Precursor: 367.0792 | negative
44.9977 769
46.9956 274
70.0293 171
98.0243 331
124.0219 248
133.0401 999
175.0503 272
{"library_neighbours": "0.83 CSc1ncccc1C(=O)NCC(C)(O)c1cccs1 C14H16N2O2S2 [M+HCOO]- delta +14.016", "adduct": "[M+HCOO]-", "formula": "C15H18N2O2S2", "fragments": "133.0401 C7H5N2O-, 98.0243 C4H4NO2-, 70.0293 C3H4NO-, 46.9956 CH3S-", "groups": "amide; alcohol; thioether; pyridine; thiophene", "smiles": "CSc1ncccc1C(=O)NCC(C)(O)Cc1ccsc1", "instrument": "Orbitrap ID-X", "collision_energy": "NCE 60%"}
